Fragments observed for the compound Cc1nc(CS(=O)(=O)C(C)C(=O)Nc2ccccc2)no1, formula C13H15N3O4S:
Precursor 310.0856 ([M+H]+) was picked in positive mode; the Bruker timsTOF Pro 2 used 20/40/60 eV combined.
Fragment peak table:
+++ > 30 %: 94.065 [C6H8N+], 147.023, 217.028 [C7H9N2O4S+]
++ 5–30 %: 77.039 [C6H5+], 83.060, 93.057 [C6H7N+], 97.040 [C4H5N2O+], 105.070, 120.081 [C8H10N+], 130.066 [C9H8N+], 131.073 [C9H9N+], 148.077 [C9H10NO+], 149.084 [C9H11NO+], 219.025, 292.076 [C13H14N3O3S+], 310.086 [C13H16N3O4S+]
